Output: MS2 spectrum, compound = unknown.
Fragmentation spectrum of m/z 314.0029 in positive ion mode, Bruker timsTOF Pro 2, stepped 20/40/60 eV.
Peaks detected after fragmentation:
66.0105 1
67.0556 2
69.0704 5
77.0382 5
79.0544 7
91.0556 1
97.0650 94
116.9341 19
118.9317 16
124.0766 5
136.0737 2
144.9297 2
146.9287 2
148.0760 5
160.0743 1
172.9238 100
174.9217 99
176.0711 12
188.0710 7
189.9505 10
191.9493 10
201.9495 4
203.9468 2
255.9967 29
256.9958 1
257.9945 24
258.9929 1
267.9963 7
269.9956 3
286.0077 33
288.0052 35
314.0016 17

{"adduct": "[M+H-NH3]+", "precursor_ion": "C12H13BrNO4+", "neutral_losses": "CO (carbon monoxide) to 286.0077", "formula": "C12H15BrN2O4", "rdbe": "6", "name": "4-{[(5-bromofuran-2-yl)formamido]methyl}oxane-4-carboxamide", "smiles": "C1CC(CNC(=O)c2ccc(Br)o2)(C(N)=O)CCO1"}
